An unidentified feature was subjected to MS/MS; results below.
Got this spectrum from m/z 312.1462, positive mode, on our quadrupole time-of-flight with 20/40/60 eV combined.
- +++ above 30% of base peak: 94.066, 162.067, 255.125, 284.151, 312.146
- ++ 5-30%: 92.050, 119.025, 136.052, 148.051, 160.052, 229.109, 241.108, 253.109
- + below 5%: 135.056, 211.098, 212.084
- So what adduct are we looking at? [M+H]+
- Neutral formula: C16H17N5O2
- What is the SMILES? Cc1cccc(C(=O)Nc2ccc(N3CCNC(=O)C3)nc2)n1
